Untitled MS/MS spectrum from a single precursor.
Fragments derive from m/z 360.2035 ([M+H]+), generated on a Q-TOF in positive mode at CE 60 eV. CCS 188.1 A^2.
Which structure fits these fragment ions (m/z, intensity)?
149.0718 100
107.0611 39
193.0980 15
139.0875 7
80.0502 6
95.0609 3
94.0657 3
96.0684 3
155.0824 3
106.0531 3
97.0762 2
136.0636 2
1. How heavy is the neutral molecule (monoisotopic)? 359.1957
2. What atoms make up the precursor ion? C18H26N5O3+
3. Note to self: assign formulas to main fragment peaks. 193.0980 C10H13N2O2+, 149.0718 C8H9N2O+, 139.0875 C7H11N2O+, 107.0611 C6H7N2+, 95.0609 C5H7N2+, 80.0502 C5H6N+
4. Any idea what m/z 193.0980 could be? C10H13N2O2+
5. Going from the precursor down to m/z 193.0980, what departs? C8H13N3O
6. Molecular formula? C18H25N5O3
7. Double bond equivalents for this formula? 9
8. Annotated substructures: amide; methoxy; imidazole; pyrazole
9. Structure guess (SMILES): COC1(c2nccn2C)CN(C(=O)c2nn(C)c3c2CC(C)OC3C)C1
